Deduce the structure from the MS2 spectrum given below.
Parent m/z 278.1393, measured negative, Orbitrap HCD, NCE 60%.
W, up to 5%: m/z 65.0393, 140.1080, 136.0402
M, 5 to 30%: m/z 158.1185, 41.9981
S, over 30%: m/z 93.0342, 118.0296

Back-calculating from [M-H]-, 278.1393 + 1.0073 yields a neutral mass of 279.1466 Da.
Formula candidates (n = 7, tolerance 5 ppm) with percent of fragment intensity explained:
C15H21NO4 -1.7 ppm, 100%
C9H22N5O3P +2.0 ppm, 79%
C8H18FN7O3 +3.8 ppm, 79%
C8H21N7O2S -4.2 ppm, 79%
The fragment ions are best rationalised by C15H21NO4 (delta -1.7 ppm, RDBE 6).
Formulas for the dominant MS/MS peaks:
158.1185 C8H16NO2-, loss of C7H4O2
118.0296 C7H4NO-, loss of C8H16O3
93.0342 C6H5O-, loss of C9H15NO3
41.9981 CNO-, loss of C14H20O3; cyanate
These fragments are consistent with Salcaprozic acid, C15H21NO4 (O=C(O)CCCCCCCNC(=O)c1ccccc1O).
Q: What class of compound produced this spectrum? Benzenoids > Benzene and substituted derivatives > Benzoic acids and derivatives
